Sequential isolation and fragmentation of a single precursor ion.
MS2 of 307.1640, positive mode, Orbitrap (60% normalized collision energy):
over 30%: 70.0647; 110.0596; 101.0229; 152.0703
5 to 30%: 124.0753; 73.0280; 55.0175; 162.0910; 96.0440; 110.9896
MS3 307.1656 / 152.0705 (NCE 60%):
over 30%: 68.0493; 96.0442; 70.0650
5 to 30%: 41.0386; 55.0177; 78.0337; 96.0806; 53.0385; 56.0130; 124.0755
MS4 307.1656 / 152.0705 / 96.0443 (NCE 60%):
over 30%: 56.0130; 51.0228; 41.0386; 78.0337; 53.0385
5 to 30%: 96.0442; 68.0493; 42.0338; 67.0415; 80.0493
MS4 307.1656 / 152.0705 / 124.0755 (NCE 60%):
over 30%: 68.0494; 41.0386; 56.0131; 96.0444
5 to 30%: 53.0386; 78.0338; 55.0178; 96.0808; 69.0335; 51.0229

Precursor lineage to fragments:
C16H23N2O4+, minus C8H13NO2 gives C8H10NO2+, minus C3H4O gives C5H6NO+
C16H23N2O4+, minus C8H13NO2 gives C8H10NO2+, minus CO gives C7H10NO+
Name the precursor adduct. [M+H]+. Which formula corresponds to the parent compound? C16H22N2O4. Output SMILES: CCOC(=O)CCC(=O)N1CCC(Oc2ccc(C)cn2)C1.
